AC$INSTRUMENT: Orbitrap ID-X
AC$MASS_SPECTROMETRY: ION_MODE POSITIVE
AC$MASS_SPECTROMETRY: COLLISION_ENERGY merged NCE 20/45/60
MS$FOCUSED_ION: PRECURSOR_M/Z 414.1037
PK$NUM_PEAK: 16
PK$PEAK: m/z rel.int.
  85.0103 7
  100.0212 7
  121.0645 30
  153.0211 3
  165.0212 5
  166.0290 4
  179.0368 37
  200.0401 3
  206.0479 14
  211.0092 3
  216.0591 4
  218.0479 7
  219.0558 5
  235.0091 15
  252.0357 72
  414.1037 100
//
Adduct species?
[M+H]+
Exact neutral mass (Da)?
413.0965
Formula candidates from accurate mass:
C21H20ClN3O2S (-0.1 ppm), C11H18ClF2N9O2S (+0.8 ppm), C15H25Cl2F4NOS (-1.4 ppm), C22H15N5O2S (+4.3 ppm), C11H21ClFN9OS2 (-4.6 ppm); 109 CHNOPSFCl formulas within 5 ppm
Elemental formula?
C21H20ClN3O2S
MS2 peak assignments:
252.0357 C11H11ClN3S+; 235.0091 C11H8ClN2S+; 218.0479 C11H9ClN3+; 206.0479 C10H9ClN3+; 121.0645 C8H9O+
Do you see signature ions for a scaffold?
121.0645 = methoxybenzyl
RDBE:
13
Annotated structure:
COc1ccc(CCC(=O)Nc2c3c(nn2-c2ccc(Cl)cc2)CSC3)cc1
